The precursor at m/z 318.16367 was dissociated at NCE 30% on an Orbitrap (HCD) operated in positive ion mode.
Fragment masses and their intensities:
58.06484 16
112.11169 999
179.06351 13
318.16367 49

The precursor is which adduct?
[M+H]+
Formula:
C17H23N3OS
Annotated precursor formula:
C17H24N3OS+
Substructures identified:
amide, tertiary amine, benzene ring, thiazole
Enter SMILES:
Cc1cc(C)c2nc(NC(=O)CN3CCCCCC3)sc2c1
